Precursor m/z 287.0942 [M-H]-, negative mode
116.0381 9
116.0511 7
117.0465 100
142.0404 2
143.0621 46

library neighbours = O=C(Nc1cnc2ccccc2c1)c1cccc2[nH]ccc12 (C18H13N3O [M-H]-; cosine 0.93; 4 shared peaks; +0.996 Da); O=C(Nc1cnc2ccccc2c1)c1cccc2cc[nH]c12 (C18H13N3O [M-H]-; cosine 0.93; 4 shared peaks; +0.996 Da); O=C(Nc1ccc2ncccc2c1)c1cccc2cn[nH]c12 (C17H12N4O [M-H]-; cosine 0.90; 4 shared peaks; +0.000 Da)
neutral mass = 288.1011
formula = C17H12N4O
fragments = 143.0621 C9H7N2-; 117.0465 C7H5N2-; 116.0381 C7H4N2-
smiles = O=C(Nc1cnc2ccccc2c1)c1ccc2[nH]cnc2c1
instrument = Bruker timsTOF Pro 2
collision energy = 40 eV
ccs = 170.5
